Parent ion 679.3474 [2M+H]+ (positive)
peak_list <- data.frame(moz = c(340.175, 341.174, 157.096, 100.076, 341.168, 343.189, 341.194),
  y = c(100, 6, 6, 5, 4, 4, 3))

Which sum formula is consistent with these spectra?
C18H21N5O2
What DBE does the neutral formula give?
11
Inferred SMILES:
CC1CN(C)CC(c2nnc(-c3ccc(Cn4cccn4)cc3)o2)O1
Name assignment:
(2R,6R)-2,4-dimethyl-6-(5-{4-[(1H-pyrazol-1-yl)methyl]phenyl}-1,3,4-oxadiazol-2-yl)morpholine
MS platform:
Bruker timsTOF Pro 2
CE:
40 eV
